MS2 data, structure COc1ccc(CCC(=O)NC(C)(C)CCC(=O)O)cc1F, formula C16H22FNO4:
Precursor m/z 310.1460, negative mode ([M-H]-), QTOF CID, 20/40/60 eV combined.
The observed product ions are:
m/z 112.077, Int. 5 <C6H10NO->
m/z 130.088, Int. 22 <C6H12NO2->
m/z 137.041, Int. 47 <C8H6FO->
m/z 164.028, Int. 3 <C9H5FO2->
m/z 179.052, Int. 3 <C10H8FO2->
m/z 266.156, Int. 22 <C15H21FNO2->
m/z 292.136, Int. 8 <C16H19FNO3->
m/z 310.147, Int. 100 <C16H21FNO4->
CCS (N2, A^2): 169.7
